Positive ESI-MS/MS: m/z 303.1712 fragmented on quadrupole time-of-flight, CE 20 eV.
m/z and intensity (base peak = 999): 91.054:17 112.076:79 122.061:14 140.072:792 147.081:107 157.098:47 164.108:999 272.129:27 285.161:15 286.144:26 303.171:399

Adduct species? [M+H]+. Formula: C17H22N2O3. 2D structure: COc1cccc(C2(NC(=O)C3CCN(C)C(=O)C3)CC2)c1.
